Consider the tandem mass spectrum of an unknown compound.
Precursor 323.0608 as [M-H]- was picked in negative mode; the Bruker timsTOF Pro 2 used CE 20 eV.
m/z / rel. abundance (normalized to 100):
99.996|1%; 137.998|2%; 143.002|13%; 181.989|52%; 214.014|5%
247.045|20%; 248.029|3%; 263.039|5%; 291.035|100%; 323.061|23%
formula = C15H14ClFN2O3
smiles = c1[nH]c(C(=O)NC(Cc2ccc(F)cc2)C(=O)OC)cc1Cl
